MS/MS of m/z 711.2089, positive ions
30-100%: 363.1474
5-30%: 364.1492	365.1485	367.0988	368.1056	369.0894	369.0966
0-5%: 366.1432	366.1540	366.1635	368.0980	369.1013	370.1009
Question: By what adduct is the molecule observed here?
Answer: [2M+Na]+
Question: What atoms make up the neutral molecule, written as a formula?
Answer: C16H19ClF2N2O2
Question: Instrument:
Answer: Bruker timsTOF Pro 2
Question: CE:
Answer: 20 eV
Question: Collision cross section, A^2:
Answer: 260.6
